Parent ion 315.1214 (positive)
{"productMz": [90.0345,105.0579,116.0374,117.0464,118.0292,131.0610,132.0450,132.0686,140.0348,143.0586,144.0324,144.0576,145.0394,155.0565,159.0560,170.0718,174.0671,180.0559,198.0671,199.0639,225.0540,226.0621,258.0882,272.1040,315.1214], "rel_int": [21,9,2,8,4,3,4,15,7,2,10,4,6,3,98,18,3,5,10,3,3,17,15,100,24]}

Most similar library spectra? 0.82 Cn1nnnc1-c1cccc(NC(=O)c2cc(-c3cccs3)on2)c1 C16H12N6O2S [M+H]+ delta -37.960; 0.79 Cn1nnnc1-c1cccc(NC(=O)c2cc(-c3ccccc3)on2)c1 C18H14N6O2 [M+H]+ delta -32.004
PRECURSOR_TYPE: [M+H]+
Predicted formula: C14H14N6O3
Q: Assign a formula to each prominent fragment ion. 159.0560 C9H7N2O+; 140.0348 C6H6NO3+; 90.0345 C6H4N+
Translate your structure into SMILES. COCc1cc(C(=O)Nc2cccc(-c3nnnn3C)c2)no1
Instrument: Bruker timsTOF Pro 2
Energy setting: stepped 20/40/60 eV
